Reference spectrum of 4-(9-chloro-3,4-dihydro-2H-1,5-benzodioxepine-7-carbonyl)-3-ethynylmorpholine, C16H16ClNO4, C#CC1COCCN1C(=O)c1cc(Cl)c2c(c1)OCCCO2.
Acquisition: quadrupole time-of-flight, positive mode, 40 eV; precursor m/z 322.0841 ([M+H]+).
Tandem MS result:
- major, > 30 %: 211.016 [C10H8ClO3+] 182.985 [C8H4ClO3+]
- moderate, 5–30 %: 170.985 [C7H4ClO3+] 154.990 [C7H4ClO2+] 322.085 [C16H17ClNO4+]
- minor, ≤ 5 %: 127.031 [C7H8Cl+] 281.046 [C13H12ClNO4+] 140.974 [C6H2ClO2+] 155.026 [C8H8ClO+] 294.053 [C14H13ClNO4+] 183.022 91.054 169.977 99.000 [C5H4Cl+] 142.990 [C6H4ClO2+]
